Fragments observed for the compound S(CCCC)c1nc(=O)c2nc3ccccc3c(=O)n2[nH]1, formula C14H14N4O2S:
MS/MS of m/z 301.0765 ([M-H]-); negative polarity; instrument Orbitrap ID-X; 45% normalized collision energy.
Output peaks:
> (170.0346 100)
> (213.0402 75) <C10H5N4O2->
> (145.0395 38)
> (41.9979 37) <CNO->
> (102.0339 7)
> (116.0368 6)
> (144.0321 5)
> (71.9780 5)
> (202.0073 5)
